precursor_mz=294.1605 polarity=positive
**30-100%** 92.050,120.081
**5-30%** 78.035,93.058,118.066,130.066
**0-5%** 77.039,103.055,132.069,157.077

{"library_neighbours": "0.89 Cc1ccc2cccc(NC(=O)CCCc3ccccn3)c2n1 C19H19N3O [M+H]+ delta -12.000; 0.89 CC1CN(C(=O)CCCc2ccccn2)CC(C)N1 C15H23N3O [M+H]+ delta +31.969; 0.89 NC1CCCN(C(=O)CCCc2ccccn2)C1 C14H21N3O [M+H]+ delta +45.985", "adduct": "[M+H]+", "candidate_formulas": "C18H19N3O (+1.4 ppm), C8H20FN9S (-4.8 ppm), C13H19F4N3 (+5.8 ppm), C11H16FN9 (+6.7 ppm); 16 CHNOPSFCl formulas within 10 ppm", "formula": "C18H19N3O", "precursor_ion": "C18H20N3O+", "fragments": "130.066 C9H8N+, 120.081 C8H10N+, 92.050 C6H6N+", "rdbe": "11", "smiles": "N(C(=O)CCCc1ccccn1)c1c(C)[nH]c2ccccc12", "instrument": "Bruker timsTOF Pro 2", "collision_energy": "60 eV", "ccs": "172.4"}
